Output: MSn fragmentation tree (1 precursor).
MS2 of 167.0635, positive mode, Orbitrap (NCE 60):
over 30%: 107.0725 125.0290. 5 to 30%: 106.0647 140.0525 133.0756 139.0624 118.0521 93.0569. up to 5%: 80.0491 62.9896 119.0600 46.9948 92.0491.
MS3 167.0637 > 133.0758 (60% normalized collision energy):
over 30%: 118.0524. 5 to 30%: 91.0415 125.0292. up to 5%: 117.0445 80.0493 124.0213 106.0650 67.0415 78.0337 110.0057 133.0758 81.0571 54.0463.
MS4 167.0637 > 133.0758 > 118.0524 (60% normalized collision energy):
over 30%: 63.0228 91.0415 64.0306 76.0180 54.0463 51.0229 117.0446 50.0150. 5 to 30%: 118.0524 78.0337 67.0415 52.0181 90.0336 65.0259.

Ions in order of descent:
C8H11N2S+ -(H2S)-> C8H9N2+ -(CH3)-> C7H6N2+
- Adduct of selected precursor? [M+H]+
- Which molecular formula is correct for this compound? C8H10N2S
- What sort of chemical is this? Pyridines and derivatives
- Resolved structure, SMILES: CCc1cc(C(=N)S)ccn1
- Which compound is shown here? ethionamide
